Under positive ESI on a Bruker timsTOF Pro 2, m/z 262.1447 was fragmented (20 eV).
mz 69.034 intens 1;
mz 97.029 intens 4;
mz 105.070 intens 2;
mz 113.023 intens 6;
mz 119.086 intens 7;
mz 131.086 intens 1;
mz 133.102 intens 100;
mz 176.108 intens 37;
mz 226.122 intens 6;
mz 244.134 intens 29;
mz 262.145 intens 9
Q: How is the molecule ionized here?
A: [M+H]+
Q: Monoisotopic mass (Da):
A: 261.1365
Q: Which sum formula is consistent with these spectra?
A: C15H19NO3
Q: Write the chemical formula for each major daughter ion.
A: 244.134 C15H18NO2+, 176.108 C11H14NO+, 133.102 C10H13+
Q: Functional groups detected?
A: carboxylic acid; amide; benzene ring
Q: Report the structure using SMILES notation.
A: Cc1ccc(CCNC(=O)C2(C(=O)O)CC2)c(C)c1
